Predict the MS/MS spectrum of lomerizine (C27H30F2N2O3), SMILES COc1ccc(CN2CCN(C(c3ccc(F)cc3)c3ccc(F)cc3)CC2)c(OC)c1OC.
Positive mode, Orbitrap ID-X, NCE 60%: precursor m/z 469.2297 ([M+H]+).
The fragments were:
M/Z	abundance	label
203.0663	327	C13H9F2+
201.0507	47	C13H7F2+
183.0601	258	C13H8F+
181.0856	112	C10H13O3+
166.0620	1000	C9H10O3+
165.0543	53	C9H9O3+
151.0386	56	C8H7O3+
136.0515	223	C8H8O2+
135.0436	30	C8H7O2+
123.0800	30	C8H11O+
91.0538	66	C7H7+
